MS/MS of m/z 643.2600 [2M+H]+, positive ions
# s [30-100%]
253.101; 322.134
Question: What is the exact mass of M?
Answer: 321.1259
Question: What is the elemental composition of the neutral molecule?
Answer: C14H19N5O2S
Question: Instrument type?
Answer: Bruker timsTOF Pro 2
Question: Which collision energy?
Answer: 40 eV
Question: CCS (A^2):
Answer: 229.0
